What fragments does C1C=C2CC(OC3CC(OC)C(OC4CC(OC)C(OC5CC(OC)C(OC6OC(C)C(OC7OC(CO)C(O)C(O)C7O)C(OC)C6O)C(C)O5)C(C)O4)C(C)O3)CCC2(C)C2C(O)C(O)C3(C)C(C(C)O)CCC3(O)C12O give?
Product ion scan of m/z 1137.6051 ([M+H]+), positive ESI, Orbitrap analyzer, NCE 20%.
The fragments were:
strong (>30%): 97.0646 145.0858 347.2223 [C21H31O4+]
medium (5-30%): 95.0490 113.0596 273.1345 311.1994 329.2113 [C21H29O3+] 365.2325 [C21H33O5+] 383.2430 [C21H35O6+]
